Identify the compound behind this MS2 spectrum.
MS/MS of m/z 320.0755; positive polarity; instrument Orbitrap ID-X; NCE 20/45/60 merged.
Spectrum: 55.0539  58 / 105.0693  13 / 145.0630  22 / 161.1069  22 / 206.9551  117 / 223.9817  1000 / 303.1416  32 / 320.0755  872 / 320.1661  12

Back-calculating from [M+H]+, 320.0755 - 1.0073 yields a neutral mass of 319.0682 Da.
Elemental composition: C15H18BrN3, -0.6 ppm, RDBE 8.
Here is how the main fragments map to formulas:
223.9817 C8H7BrN3+, loss of C7H12
206.9551 C8H4BrN2+, loss of C7H15N
55.0539 C4H7+, loss of C11H12BrN3
Explained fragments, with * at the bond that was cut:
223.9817 *Nc1ncnc2ccc(Br)cc12
206.9551 *c1ncnc2ccc(Br)cc12
Result: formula C15H18BrN3, SMILES Brc1ccc2ncnc(NC3CCCCCC3)c2c1
